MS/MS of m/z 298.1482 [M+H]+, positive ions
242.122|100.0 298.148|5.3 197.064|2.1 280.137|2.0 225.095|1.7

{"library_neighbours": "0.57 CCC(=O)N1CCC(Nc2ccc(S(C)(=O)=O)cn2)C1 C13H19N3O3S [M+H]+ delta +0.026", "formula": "C15H23NO3S", "fragments": "242.122 C12H20NO2S+", "rdbe": "5", "smiles": "CCC(=O)NCCS(=O)(=O)c1ccc(C(C)(C)C)cc1", "instrument": "Bruker timsTOF Pro 2", "collision_energy": "20 eV"}
